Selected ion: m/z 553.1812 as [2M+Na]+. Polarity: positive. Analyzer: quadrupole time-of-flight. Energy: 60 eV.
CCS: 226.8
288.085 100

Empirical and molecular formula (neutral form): C13H15NO5. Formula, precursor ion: C26H30N2NaO10+. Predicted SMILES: O1COc2c1cccc2C(=O)N1CC(O)CC1CO.
